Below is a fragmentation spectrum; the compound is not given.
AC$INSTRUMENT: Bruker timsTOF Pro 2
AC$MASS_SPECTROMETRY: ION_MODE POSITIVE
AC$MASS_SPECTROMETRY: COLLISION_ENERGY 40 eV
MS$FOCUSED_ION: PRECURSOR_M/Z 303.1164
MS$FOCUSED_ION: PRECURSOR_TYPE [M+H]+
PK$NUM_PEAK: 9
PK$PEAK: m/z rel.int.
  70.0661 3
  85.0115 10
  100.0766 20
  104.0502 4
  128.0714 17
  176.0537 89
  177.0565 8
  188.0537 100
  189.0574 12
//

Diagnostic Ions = 70.0661 = pyrrolinium (proline/pyrrolidine immonium)
Formula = C16H18N2O2S
Smiles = Cc1nc(-c2ccccc2)sc1CN1CCCC1C(=O)O
